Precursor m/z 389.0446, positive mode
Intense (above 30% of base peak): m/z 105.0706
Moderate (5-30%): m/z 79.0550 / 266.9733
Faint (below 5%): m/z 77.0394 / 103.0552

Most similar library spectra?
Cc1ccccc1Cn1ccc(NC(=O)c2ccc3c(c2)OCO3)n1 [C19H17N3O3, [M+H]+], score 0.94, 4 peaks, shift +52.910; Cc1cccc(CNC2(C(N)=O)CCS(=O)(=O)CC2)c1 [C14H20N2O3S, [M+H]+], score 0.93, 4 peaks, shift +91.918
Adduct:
[M+H]+
Formula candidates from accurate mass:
C19H14Cl2N2O3 (-2.1 ppm), C12H10F2N6O5S (-7.3 ppm), C9H19F2O10PS (-8.1 ppm); 232 CHNOPSFCl formulas within 10 ppm
What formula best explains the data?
C19H14Cl2N2O3
Which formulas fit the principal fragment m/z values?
266.9733 C11H5Cl2N2O2+, 105.0706 C8H9+, 79.0550 C6H7+
Which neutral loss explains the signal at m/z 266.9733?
C8H10O
Which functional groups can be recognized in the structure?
ester; benzene ring; aryl chloride
Any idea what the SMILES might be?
Cc1cccc(COC(=O)c2ccccc2-n2ncc(Cl)c(Cl)c2=O)c1
MS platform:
Bruker timsTOF Pro 2
Energy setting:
20/40/60 eV combined
Collision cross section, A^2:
184.7
